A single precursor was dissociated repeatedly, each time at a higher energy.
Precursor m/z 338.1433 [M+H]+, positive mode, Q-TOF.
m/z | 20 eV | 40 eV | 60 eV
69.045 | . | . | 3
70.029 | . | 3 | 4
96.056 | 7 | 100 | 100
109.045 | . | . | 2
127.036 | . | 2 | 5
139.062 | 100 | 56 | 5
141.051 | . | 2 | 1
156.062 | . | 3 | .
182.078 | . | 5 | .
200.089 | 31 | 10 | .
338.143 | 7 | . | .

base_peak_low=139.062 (C5H7N4O+); base_peak_high=96.056 (C4H6N3+)
fragments	200.089 C10H12F2NO+; 139.062 C5H7N4O+; 96.056 C4H6N3+
formula	C15H17F2N5O2
smiles	Cn1ncnc1CNC(=O)N1CCOC(c2ccc(F)c(F)c2)C1
